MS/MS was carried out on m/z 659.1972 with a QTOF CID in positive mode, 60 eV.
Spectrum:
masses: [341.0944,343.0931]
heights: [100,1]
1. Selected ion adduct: [2M+Na]+
2. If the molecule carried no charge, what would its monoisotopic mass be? 318.1038
3. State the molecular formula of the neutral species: C16H18N2O3S
